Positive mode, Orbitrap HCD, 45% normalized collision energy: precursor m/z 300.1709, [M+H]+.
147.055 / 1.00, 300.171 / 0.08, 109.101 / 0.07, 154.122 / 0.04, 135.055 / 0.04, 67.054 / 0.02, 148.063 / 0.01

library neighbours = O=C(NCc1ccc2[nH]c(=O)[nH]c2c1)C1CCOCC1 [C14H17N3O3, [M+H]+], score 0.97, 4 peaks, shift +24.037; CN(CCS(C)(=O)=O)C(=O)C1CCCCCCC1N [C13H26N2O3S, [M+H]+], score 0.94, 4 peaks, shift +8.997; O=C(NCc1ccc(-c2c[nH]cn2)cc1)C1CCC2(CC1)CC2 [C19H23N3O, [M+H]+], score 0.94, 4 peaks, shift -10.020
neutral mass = 299.1634
candidate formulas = C17H21N3O2 (+0.8 ppm), C12H24F3N3S (-2.3 ppm), C11H27Cl2N5 (-2.4 ppm), C12H22ClN7 (+3.7 ppm), C15H26NO3P (-4.7 ppm); 11 CHNOPSFCl formulas within 5 ppm
formula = C17H21N3O2
precursor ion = C17H22N3O2+
groups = amide; benzene ring
smiles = CC1(C(=O)NCc2ccc3oc(N)nc3c2)CC2CCC1C2
